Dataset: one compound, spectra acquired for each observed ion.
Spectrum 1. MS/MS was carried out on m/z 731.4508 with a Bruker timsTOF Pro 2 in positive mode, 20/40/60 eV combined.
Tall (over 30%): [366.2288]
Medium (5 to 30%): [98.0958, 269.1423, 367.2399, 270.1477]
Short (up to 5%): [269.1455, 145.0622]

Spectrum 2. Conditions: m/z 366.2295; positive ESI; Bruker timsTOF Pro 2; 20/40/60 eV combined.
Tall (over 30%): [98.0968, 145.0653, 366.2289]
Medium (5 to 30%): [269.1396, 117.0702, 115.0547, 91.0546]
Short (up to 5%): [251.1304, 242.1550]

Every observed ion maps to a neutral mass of 365.2218 from 731.4508 as [2M+H]+; 365.2222 from 366.2295 as [M+H]+.
- Empirical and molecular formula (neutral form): C21H27N5O
- Note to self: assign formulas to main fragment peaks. from the [M+H]+ precursor, 269.1396 C15H17N4O+, 145.0653 C10H9O+, 117.0702 C9H9+, 115.0547 C9H7+, 98.0968 C6H12N+
- Predicted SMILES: Nc1ccnc(CN(C(=O)c2ccc3c(c2)CCC3)C2CCCNCC2)n1
